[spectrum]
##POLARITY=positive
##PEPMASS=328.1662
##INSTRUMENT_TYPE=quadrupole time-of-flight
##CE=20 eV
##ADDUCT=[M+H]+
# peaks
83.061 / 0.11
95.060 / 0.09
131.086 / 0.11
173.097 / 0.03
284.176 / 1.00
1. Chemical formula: C18H21N3O3
2. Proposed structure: Cn1nccc1C(NC(=O)CC1CCCc2ccccc21)C(=O)O
3. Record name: 2-(1-methyl-1H-pyrazol-5-yl)-2-[2-(1,2,3,4-tetrahydronaphthalen-1-yl)acetamido]acetic acid
